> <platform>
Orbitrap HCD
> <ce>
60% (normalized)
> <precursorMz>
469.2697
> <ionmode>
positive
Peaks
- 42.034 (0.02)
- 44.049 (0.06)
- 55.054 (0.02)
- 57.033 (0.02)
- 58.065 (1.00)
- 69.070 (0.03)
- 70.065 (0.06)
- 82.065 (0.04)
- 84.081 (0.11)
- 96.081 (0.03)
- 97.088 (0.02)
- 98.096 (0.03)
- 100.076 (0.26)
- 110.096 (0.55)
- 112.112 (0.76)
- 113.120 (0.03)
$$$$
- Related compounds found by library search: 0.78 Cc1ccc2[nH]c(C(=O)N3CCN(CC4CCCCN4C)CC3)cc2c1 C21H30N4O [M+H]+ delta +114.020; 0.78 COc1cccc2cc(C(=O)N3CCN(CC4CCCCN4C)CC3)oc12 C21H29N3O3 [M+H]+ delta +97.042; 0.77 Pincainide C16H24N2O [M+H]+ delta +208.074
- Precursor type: [M+H]+
- Neutral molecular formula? C27H36N2O5
- Fragment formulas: 112.112 C7H14N+; 110.096 C7H12N+; 58.065 C3H8N+
- Putative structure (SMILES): COc1cc(-c2cc3c(c(OCC4CCCN(C)C4)c2)OCCN(C(=O)CC)C3)ccc1OC
- What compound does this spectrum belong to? I-CBP112
